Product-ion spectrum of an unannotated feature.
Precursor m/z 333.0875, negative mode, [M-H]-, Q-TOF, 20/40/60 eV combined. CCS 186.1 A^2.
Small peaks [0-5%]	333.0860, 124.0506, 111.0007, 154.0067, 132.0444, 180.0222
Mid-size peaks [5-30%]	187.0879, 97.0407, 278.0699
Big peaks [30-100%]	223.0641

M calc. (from [M-H]-): 333.0875 + 1.0073 = 334.0948 Da
Of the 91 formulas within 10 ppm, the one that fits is C14H15ClN6O2 (+0.8 ppm, RDBE 10).
What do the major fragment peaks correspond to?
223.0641 C11H12ClN2O-, loss of C3H2N4O
187.0879 C11H11N2O-, loss of C3H3ClN4O
111.0007 C6H4Cl-, loss of C8H10N6O2
Substructure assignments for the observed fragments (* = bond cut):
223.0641 *N1CCN(C(=O)c2cccc(Cl)c2)CC1
187.0879 *c1cccc(C(=O)N2CCN(*)CC2)c1
111.0007 *c1cccc(Cl)c1
ID: O=C(Cn1cnnn1)N1CCN(C(=O)c2cccc(Cl)c2)CC1  FORMULA: C14H15ClN6O2
